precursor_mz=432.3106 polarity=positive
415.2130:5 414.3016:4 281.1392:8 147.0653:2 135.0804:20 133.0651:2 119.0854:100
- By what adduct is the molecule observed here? [M+H-H2O]+
- Neutral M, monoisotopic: 449.3141
- Which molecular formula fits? C26H43NO5
- Product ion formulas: 414.3016 C26H40NO3+; 135.0804 C9H11O+; 119.0854 C9H11+
- MS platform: Orbitrap ID-X
- Collision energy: NCE 15
